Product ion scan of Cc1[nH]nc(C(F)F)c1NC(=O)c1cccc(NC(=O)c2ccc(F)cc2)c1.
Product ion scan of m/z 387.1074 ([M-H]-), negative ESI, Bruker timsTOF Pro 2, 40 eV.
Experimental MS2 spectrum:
"Product m/z","rel. int. [%]","Ion"
"223.063","3.7",""
"224.071","7.6","C14H10NO2-"
"226.063","5.5","C12H8N3O2-"
"251.058","13.2","C13H7N4O2-"
"252.064","7.4",""
"254.062","60.6",""
"276.095","3.7",""
"279.057","9.0",""
"302.095","4.7","C18H12N3O2-"
"304.089","5.9",""
"319.098","7.7","C18H12FN4O-"
"347.096","100.0","C19H12FN4O2-"
Ion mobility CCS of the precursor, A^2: 199.1
